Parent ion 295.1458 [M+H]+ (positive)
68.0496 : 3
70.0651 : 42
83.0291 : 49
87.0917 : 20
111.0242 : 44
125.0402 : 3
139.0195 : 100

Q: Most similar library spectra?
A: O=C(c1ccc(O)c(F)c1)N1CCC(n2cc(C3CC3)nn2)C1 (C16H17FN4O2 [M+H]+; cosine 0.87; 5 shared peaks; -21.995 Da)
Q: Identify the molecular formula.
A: C15H19FN2O3
Q: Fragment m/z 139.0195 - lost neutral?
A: C8H16N2O
Q: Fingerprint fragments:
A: 70.0651 = pyrrolinium (proline/pyrrolidine immonium)
Q: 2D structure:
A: CC(C)C(=O)N1CCC(NC(=O)c2cc(F)ccc2O)C1
Q: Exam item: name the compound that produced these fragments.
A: 5-fluoro-2-hydroxy-N-[1-(2-methylpropanoyl)pyrrolidin-3-yl]benzamide
Q: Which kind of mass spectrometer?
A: Bruker timsTOF Pro 2
Q: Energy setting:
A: 60 eV
Q: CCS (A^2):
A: 169.3
